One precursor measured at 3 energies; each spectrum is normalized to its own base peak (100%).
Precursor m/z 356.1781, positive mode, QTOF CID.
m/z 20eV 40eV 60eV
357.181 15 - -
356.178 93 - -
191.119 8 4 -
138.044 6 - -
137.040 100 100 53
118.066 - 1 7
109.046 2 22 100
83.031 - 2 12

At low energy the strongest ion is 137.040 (C8H6FO+), but at high energy 109.046 (C7H6F+) outgrows it.
- Precursor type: [M+H]+
- Propose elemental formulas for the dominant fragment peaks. 137.040 C8H6FO+, 109.046 C7H6F+
- What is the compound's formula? C20H22FN3O2
- Enter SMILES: CCN1C(=O)CC(CNC(=O)c2ccc(F)cc2C)C1c1cccnc1
